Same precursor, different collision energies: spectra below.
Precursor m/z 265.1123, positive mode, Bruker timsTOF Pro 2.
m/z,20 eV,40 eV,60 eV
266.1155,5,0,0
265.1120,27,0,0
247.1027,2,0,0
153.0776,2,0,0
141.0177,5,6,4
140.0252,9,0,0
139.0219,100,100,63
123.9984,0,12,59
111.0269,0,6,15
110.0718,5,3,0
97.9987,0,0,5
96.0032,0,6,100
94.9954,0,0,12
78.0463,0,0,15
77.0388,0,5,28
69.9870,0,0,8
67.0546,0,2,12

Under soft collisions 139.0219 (C7H7OS+) leads; under hard collisions 96.0032 (C5H4S+) leads.
{"adduct": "[M+H]+", "formula": "C12H16N4OS", "smiles": "CCc1ccc(C(=O)NCc2nncn2CC)s1"}
